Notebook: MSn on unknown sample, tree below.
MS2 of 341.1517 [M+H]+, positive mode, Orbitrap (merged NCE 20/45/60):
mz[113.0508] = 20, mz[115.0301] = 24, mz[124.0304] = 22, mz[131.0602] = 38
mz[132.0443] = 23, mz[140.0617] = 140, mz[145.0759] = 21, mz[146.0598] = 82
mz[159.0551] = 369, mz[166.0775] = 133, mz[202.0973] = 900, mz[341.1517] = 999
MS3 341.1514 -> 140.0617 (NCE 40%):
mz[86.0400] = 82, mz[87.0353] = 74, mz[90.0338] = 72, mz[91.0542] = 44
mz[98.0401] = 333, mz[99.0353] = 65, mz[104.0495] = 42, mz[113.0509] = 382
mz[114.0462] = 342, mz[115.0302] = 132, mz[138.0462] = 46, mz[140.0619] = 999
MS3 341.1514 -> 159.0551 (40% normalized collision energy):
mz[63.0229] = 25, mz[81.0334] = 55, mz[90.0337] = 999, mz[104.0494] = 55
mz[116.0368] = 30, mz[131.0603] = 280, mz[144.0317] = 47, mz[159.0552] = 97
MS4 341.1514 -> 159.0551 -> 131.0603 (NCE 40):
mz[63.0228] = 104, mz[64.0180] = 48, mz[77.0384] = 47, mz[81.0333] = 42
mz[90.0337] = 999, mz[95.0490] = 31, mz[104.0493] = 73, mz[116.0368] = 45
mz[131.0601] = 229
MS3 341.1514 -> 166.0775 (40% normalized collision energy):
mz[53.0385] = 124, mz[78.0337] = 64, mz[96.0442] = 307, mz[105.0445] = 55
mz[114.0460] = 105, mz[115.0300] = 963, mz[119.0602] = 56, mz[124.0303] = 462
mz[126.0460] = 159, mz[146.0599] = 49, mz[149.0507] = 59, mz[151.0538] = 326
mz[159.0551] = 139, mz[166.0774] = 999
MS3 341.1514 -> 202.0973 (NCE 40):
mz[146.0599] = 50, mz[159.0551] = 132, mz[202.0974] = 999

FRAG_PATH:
C17H18FN6O+ -(C11H11N3O)-> C6H7FN3+
C17H18FN6O+ -(C8H11FN4)-> C9H7N2O+ -(CO)-> C8H7N2+
C17H18FN6O+ -(C9H9N3O)-> C8H9FN3+
C17H18FN6O+ -(C6H6FN3)-> C11H12N3O+
- Suggest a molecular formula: C17H17FN6O
- Please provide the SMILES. Cn1c(N2CCN(c3ncc(F)cn3)CC2)nc2ccccc2c1=O
